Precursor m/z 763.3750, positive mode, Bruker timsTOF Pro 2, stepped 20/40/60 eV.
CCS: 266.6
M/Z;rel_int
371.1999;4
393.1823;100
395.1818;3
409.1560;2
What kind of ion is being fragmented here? [2M+Na]+. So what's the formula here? C18H30N2O4S.
